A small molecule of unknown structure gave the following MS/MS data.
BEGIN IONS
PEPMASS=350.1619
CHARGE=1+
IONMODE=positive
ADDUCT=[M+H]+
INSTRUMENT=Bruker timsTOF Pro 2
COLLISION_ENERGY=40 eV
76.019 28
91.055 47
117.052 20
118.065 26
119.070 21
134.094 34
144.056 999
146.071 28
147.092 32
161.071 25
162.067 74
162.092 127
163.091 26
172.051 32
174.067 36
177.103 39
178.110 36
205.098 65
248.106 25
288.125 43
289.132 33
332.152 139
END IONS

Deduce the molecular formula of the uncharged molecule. C19H19N5O2
What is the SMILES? O=C(Nc1cccc(N2CCOCC2)c1)c1cc(-n2cccn2)ccn1
Putative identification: N-[3-(morpholin-4-yl)phenyl]-4-(1H-pyrazol-1-yl)pyridine-2-carboxamide
